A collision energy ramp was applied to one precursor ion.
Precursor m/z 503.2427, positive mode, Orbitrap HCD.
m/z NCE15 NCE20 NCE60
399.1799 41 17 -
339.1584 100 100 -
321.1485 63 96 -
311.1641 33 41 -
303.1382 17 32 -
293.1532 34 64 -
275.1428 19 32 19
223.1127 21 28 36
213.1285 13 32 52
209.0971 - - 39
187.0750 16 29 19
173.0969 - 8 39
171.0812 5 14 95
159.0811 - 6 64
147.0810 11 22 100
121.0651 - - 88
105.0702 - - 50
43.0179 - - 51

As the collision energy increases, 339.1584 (C21H23O4+) gives way to 147.0810 (C10H11O+) as the dominant ion.
Ion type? [M+H]+
Note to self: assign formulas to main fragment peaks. 399.1799 C23H27O6+, 339.1584 C21H23O4+, 321.1485 C21H21O3+, 311.1641 C20H23O3+, 223.1127 C13H16FO2+, 209.0971 C12H14FO2+, 187.0750 C12H11O2+, 147.0810 C10H11O+
What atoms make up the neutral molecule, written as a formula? C28H35FO7
Class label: Lipids and lipid-like molecules > Steroids and steroid derivatives > Pregnane steroids
Proposed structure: CC(=O)OCC(=O)C12OC3(CCCC3)OC1CC1C3CCC4=CC(=O)C=CC4(C)C3(F)C(O)CC12C
Proposed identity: amcinonide
